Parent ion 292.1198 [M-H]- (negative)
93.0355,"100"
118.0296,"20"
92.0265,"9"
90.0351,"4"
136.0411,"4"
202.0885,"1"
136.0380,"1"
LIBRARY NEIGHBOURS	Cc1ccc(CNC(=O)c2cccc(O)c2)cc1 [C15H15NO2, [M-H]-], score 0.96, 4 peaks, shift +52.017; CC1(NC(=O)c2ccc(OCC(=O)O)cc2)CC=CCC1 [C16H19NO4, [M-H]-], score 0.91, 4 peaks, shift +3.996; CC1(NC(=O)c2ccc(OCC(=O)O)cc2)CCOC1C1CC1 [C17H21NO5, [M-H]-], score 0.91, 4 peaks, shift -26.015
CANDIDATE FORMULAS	C15H19NO5 (+2.6 ppm), C14H20N3O2P (-7.6 ppm), C8H16FN7O4 (+7.8 ppm), C6H18F3N7OS (+8.6 ppm); 23 CHNOPSFCl formulas within 10 ppm
FORMULA	C15H19NO5
RDBE	7
SMILES	COC1CCCC1NC(=O)c1ccc(OCC(=O)O)cc1
INSTRUMENT	Bruker timsTOF Pro 2
COLLISION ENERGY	60 eV
CCS	184.6
